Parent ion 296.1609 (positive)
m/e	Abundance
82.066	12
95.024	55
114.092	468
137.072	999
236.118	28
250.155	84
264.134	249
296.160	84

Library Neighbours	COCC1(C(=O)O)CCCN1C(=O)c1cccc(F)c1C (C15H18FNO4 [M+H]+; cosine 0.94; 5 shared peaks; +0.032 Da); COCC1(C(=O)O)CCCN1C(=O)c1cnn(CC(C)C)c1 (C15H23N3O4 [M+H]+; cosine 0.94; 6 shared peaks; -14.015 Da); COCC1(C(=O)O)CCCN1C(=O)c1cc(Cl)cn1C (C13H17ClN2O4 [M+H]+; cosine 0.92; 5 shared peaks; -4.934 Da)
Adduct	[M+H]+
Neutral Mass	295.1532
Formula	C14H21N3O4
Smiles	CCCn1cc(C(=O)N2CCCC2(COC)C(=O)O)cn1
Instrument	Bruker timsTOF Pro 2
Collision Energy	20 eV
Ccs	167.2
